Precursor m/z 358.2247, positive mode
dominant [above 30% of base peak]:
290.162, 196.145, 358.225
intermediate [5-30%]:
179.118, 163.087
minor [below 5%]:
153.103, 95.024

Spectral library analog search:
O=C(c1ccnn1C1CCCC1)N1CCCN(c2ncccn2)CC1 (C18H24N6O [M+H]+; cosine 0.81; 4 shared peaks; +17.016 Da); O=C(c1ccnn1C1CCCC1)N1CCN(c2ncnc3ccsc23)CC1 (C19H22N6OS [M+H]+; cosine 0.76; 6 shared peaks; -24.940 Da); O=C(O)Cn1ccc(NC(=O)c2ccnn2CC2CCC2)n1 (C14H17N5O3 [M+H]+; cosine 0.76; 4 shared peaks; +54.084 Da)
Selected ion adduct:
[M+H]+
Candidate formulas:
C14H30F3N5S (+0.1 ppm), C19H27N5O2 (+2.7 ppm), C14H25F2N9 (-7.5 ppm); 29 CHNOPSFCl formulas within 10 ppm
What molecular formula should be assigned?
C19H27N5O2
Annotated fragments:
290.162 C14H20N5O2+, 196.145 C10H18N3O+, 179.118 C10H15N2O+, 163.087 C9H11N2O+
Please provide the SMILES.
CCc1nnc(C2CCCN(C(=O)c3ccnn3C3CCCC3)C2C)o1
Instrument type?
Bruker timsTOF Pro 2
CE:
20 eV
Collision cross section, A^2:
186.7
